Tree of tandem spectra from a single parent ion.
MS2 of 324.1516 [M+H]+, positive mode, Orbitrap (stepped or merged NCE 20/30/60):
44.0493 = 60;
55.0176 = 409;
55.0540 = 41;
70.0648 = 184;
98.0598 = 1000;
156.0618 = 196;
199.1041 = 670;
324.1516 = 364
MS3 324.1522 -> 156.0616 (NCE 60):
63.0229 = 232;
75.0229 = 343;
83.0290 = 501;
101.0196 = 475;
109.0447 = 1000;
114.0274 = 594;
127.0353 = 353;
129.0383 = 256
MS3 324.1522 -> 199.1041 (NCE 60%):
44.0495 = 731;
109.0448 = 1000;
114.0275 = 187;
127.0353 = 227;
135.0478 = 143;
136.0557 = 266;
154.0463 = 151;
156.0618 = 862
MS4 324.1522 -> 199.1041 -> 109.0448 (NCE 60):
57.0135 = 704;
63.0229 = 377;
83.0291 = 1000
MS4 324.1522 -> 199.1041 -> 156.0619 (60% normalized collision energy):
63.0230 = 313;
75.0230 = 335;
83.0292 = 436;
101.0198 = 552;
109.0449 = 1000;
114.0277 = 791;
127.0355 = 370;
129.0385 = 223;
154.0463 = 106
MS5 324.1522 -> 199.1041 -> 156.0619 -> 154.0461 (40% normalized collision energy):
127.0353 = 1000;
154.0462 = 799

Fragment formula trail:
C16H20F2N3O2+ -(C8H12N2O2)-> C8H8F2N+
C16H20F2N3O2+ -(C6H7NO2)-> C10H13F2N2+ -(C2H5N)-> C8H8F2N+ -(H2)-> C8H6F2N+
{"formula": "C16H19F2N3O2", "smiles": "O=C1CCCC(C(=O)N2CCN(c3cccc(F)c3F)CC2)N1"}
